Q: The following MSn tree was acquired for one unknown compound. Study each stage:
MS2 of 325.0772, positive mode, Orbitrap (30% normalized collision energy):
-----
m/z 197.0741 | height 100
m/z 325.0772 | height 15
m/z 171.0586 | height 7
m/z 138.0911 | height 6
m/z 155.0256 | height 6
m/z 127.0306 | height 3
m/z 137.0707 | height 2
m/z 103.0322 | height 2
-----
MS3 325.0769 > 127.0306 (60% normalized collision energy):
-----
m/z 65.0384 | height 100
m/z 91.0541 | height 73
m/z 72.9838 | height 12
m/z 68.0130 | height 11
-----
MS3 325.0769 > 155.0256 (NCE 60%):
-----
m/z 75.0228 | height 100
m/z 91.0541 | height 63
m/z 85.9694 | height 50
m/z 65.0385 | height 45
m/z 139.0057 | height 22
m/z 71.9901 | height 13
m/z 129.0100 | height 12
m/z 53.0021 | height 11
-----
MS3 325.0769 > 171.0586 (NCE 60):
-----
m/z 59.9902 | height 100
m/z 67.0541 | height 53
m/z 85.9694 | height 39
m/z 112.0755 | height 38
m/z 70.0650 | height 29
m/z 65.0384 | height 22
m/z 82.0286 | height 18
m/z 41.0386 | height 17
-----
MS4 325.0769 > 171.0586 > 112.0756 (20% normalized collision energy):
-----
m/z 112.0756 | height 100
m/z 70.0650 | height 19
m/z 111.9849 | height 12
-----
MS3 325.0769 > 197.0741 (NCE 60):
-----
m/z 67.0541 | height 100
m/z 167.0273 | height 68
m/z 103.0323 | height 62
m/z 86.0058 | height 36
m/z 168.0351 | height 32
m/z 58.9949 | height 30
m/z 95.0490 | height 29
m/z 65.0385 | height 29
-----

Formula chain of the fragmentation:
C15H18ClN2O2S+ -(C8H10N2O2S)-> C7H8Cl+
C15H18ClN2O2S+ -(C7H10N2OS)-> C8H8ClO+
C15H18ClN2O2S+ -(C8H7ClO)-> C7H11N2OS+ -(CHNS)-> C6H10NO+
C15H18ClN2O2S+ -(C6H5ClO)-> C9H13N2OS+
{"adduct": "[M+H]+", "formula": "C15H17ClN2O2S", "smiles": "CCCc1cc(=O)nc(SCCOc2ccc(Cl)cc2)[nH]1"}
